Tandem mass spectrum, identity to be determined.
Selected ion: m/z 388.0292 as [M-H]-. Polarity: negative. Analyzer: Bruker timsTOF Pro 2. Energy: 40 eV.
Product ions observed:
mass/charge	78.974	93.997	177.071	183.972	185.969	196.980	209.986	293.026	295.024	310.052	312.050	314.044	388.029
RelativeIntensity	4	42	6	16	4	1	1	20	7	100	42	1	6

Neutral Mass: 389.0368
Precursor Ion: C15H16Cl2N3O3S-
Formula: C15H17Cl2N3O3S
Smiles: CS(=O)(=O)NC1CCN(C(=O)c2[nH]c3ccc(Cl)cc3c2Cl)CC1
